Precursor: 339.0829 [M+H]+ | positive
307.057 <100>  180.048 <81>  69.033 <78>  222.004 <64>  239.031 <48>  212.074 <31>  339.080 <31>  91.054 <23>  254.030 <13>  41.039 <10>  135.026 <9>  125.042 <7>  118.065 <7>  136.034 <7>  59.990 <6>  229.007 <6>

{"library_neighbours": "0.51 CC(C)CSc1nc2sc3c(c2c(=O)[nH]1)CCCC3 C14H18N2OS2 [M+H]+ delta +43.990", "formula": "C15H18N2O3S2", "smiles": "COC(=O)c1c(NC(=S)NC(=O)C2CC2)sc2c1CCCC2", "instrument": "Orbitrap ID-X, MSn scans merged into one pseudo-MS2", "collision_energy": "merged NCE 15/20/40/60"}
